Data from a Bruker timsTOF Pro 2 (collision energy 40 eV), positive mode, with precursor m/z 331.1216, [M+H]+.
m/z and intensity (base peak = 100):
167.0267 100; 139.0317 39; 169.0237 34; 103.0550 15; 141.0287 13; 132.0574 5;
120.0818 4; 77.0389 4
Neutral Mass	330.1135
Fragments	167.0267 C9H8ClO+; 139.0317 C8H8Cl+; 103.0550 C8H7+
Formula	C18H19ClN2O2
Groups	amide, secondary amine, benzene ring, aryl chloride
Smiles	CNC(=O)c1ccc(CNCc2cc(Cl)cc3c2OCC3)cc1
